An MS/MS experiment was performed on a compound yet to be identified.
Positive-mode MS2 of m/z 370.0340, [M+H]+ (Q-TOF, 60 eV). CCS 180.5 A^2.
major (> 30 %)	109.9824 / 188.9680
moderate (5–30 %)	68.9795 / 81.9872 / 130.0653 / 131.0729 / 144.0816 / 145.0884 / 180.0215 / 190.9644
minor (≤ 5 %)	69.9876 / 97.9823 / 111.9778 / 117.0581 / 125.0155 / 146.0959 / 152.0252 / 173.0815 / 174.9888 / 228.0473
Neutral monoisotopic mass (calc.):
369.0260
Molecular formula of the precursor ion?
C16H17ClNO3S2+
MS2 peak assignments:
188.9680 C6H5O3S2+; 180.0215 C9H7ClNO+; 131.0729 C9H9N+; 130.0653 C9H8N+; 81.9872 C4H2S+
Propose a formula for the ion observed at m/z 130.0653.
C9H8N+
How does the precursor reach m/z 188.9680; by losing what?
C10H12ClN
Suggest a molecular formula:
C16H16ClNO3S2
Count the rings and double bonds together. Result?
9
Moieties:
amide; benzene ring; thiophene; aryl chloride
Identify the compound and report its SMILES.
Cc1cc(Cl)cc2c1N(C(=O)c1csc(S(C)(=O)=O)c1)CCC2
What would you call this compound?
6-chloro-1-(5-methanesulfonylthiophene-3-carbonyl)-8-methyl-1,2,3,4-tetrahydroquinoline
